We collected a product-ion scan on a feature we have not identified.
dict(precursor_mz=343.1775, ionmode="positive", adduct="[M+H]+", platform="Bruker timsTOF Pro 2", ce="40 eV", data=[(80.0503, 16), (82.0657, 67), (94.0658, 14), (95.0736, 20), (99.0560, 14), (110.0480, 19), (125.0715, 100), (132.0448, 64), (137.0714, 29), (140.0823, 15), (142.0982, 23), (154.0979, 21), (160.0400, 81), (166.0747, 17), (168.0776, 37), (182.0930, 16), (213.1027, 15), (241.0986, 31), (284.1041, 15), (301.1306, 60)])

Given [M+H]+, one obtains M = 343.1775 - 1.0073 = 342.1702 Da.
46 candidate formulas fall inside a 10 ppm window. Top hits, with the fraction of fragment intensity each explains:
C18H22N4O3 +3.0 ppm, 100%
C13H23ClN8O +5.5 ppm, 98%
C12H23N8O2P +6.0 ppm, 100%
C11H19FN10O2 +7.5 ppm, 89%
Parsimony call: C18H22N4O3 (+3.0 ppm, RDBE 10) beats C12H23N8O2P, which covers the fragments equally but needs more heteroatom kinds.
Interpreting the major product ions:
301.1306 C15H17N4O3+, loss of propene (C3H6)
241.0986 C14H13N2O2+, loss of C4H10N2O
168.0776 C7H10N3O2+, loss of C11H13NO
160.0400 C9H6NO2+, loss of C9H17N3O
142.0982 C6H12N3O+, loss of C12H11NO2
137.0714 C7H9N2O+, loss of C11H14N2O2
132.0448 C8H6NO+, loss of C10H17N3O2
125.0715 C6H9N2O+, loss of C12H14N2O2
82.0657 C5H8N+, loss of C13H15N3O3
Final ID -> c1cccc(OCC(=O)N2CCC3C(C2)NC(=O)N3C(C)C)c1C#N | C18H22N4O3
